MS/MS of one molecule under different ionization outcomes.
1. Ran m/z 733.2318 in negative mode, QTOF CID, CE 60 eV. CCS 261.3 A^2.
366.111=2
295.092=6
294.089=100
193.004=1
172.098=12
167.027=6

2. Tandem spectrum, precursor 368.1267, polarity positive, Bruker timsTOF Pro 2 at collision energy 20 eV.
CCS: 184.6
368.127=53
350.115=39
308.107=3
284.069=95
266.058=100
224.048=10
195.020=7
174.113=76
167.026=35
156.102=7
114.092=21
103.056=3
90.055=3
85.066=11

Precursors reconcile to 367.1195 from 733.2318 as [2M-H]-, 367.1194 from 368.1267 as [M+H]+.
1. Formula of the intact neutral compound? C18H22ClNO5
2. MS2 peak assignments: from the [M+H]+ precursor, 350.115 C18H21ClNO4+, 284.069 C13H15ClNO4+, 266.058 C13H13ClNO3+, 174.113 C8H16NO3+, 167.026 C9H8ClO+
3. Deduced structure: c12ccc(Cl)cc1CC(C(=O)N(CCC(=O)O)C1CCOCC1)CO2
